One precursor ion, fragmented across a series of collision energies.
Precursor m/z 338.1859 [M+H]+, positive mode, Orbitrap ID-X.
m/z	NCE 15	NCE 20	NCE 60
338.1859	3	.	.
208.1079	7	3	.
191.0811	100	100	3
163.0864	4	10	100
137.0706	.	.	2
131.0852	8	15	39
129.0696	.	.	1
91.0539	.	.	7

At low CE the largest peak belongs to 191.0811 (C10H11N2O2+); by high CE, 163.0864 (C9H11N2O+) is largest.
1. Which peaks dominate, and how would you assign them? 191.0811 C10H11N2O2+, 163.0864 C9H11N2O+, 131.0852 C10H11+
2. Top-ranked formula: C20H23N3O2
3. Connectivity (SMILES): CC(C(=O)NC1CCCc2ccccc21)n1nc2c(cc1=O)CCC2
